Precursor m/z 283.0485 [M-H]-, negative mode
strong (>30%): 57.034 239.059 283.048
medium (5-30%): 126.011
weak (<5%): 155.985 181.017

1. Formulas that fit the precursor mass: C16H7F3N2 (-1.3 ppm), C12H13ClN2O4 (-2.1 ppm), C5H12F4N4O3S (-3.0 ppm), C11H5FN8O (-4.4 ppm), C11H16ClF2O2P (+4.7 ppm); 22 CHNOPSFCl formulas within 5 ppm
2. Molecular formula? C12H13ClN2O4
3. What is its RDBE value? 7
4. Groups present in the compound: carboxylic acid; amide; pyridine; morpholine; aryl chloride
5. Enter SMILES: O=C(O)CC1COCCN1C(=O)c1ccc(Cl)cn1
6. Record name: 2-[4-(5-chloropyridine-2-carbonyl)morpholin-3-yl]acetic acid
7. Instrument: Orbitrap ID-X
8. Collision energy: NCE 20
